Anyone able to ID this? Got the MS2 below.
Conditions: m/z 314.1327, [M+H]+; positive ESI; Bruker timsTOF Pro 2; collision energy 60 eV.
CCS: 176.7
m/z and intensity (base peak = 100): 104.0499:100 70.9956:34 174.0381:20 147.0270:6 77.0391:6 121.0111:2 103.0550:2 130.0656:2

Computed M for [M+H]+: 314.1327 - 1.0073 = 313.1254
The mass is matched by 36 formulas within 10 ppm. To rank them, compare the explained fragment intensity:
C17H19N3OS +1.7 ppm, 100%
C14H20FN3O2S -1.9 ppm, 100%
C14H17F2N3O3 +5.2 ppm, 100%
C10H16FN9S +6.7 ppm, 100%
Fragments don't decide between C17H19N3OS and C14H17F2N3O3 here. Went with C17H19N3OS (+1.7 ppm, RDBE 10).
Explaining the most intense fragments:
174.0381 C10H8NS+, loss of C7H12N2O
104.0499 C7H6N+, loss of C10H14N2OS
77.0391 C6H5+, loss of C11H15N3OS; phenyl
Substructures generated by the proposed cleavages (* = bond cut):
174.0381 *Cc1csc(-c2ccccc2)n1
77.0391 *c1ccccc1
Assigned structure C1CC1C(=O)NC1CN(Cc2csc(-c3ccccc3)n2)C1; molecular formula C17H19N3OS.
